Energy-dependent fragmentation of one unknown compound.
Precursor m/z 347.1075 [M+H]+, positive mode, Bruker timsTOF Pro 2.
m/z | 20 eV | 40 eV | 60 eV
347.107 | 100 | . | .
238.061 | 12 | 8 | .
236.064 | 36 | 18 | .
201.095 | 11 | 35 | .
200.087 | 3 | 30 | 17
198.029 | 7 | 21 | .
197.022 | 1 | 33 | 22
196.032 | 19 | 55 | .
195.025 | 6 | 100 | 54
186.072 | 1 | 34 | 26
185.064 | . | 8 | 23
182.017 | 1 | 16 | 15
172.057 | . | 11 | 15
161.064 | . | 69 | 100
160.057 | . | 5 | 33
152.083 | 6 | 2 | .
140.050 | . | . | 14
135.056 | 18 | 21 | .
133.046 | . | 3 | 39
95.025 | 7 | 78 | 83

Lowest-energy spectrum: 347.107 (C17H17ClFN4O+) on top. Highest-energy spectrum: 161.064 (C10H8FN+) on top.
- Fragment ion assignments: 196.032 C10H8ClFN+, 182.017 C9H6ClFN+, 161.064 C10H8FN+, 160.057 C10H7FN+, 140.050 C10H6N+, 135.056 C7H7N2O+, 133.046 C9H6F+, 95.025 C4H3N2O+
- Formula: C17H16ClFN4O
- What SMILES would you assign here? O=C(NCCc1c[nH]c2c(F)cc(Cl)cc12)c1ccnn1C1CC1
